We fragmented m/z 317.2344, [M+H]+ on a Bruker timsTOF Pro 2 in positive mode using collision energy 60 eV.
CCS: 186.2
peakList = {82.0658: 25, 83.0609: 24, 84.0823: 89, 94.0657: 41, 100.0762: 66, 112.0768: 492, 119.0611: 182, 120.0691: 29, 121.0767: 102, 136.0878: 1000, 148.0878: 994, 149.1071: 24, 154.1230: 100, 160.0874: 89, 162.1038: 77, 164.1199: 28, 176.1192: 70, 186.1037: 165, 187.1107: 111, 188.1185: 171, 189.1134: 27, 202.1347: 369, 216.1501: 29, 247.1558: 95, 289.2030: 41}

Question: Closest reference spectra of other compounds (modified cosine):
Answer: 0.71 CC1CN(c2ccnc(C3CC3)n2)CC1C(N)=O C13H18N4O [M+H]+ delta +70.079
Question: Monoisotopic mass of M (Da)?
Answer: 316.2263
Question: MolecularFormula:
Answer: C18H28N4O
Question: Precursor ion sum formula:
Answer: C18H29N4O+
Question: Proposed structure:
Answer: Cc1cc(N2CC(C)C(N3CCOCC3)C2)nc(C2CCC2)n1
